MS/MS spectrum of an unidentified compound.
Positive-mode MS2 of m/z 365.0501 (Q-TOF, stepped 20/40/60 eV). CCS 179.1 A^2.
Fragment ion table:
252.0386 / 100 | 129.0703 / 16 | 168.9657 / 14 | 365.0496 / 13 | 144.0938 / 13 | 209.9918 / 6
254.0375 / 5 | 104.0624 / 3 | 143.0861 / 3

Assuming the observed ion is [M+H]+, M is 365.0501 - 1.0073 = 364.0428 Da.
The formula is C16H17BrN2O3 (+1.6 ppm, RDBE 9).
Product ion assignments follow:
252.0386 C12H15BrN+, loss of C4H3NO3
209.9918 C9H9BrN+, loss of C7H9NO3
168.9657 C7H6Br+, loss of C9H12N2O3
144.0938 C11H12+, loss of C5H6BrN2O3
129.0703 C10H9+, loss of C6H9BrN2O3
Q: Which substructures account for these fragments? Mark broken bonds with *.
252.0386 *CN1CC(c2ccc(Br)cc2)CC1C
168.9657 *C(*)c1ccc(Br)cc1
The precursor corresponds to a C16H17BrN2O3 species with structure CC1CC(c2ccc(Br)cc2)CN1Cc1nc(C(=O)O)co1.
